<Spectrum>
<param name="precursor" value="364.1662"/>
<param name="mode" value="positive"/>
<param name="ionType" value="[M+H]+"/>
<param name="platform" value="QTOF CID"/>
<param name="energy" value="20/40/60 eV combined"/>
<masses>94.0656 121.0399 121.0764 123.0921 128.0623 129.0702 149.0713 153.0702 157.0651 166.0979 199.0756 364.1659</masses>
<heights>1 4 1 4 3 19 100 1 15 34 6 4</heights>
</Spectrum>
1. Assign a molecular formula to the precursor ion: C21H22N3O3+
2. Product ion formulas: 199.0756 C13H11O2+; 166.0979 C8H12N3O+; 149.0713 C8H9N2O+; 129.0702 C10H9+; 121.0399 C6H5N2O+
3. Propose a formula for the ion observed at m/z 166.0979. C8H12N3O+
4. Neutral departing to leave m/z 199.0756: C8H11N3O
5. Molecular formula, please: C21H21N3O3
6. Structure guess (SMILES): O=C(O)CC(NC(=O)c1cnn2c1CCCC2)c1ccc2ccccc2c1
